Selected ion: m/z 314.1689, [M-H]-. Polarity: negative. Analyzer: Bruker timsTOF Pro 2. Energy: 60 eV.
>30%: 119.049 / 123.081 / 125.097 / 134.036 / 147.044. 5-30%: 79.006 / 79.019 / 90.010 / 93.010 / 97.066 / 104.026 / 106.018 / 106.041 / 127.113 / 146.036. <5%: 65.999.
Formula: C15H23F2N3O2
Smiles: CCC1CCCCC1OCC(=O)Nc1c(C(F)F)n[nH]c1C
